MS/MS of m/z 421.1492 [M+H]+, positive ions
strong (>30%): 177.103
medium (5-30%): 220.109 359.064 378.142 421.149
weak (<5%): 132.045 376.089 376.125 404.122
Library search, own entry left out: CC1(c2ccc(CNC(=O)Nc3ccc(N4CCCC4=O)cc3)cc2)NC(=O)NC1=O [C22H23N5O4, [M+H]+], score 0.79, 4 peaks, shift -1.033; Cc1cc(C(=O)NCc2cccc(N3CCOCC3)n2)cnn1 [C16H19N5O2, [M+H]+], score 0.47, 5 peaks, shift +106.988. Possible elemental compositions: C22H28O4S2 (-2.3 ppm), C20H19F3N4O3 (+2.4 ppm), C21H26FN2O2PS (-4.1 ppm), C25H24O4S (+5.7 ppm), C13H25ClN10S2 (+6.1 ppm); 198 CHNOPSFCl formulas within 10 ppm. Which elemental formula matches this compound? C20H19F3N4O3. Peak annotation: 404.122 C20H17F3N3O3+, 359.064 C18H10F3N2O3+. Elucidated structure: CN(C)C(=O)Nc1cccc(CNC(=O)c2cc3c(OC(F)(F)F)cccc3[nH]2)c1. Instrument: Bruker timsTOF Pro 2. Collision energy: 20 eV. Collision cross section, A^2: 202.3.
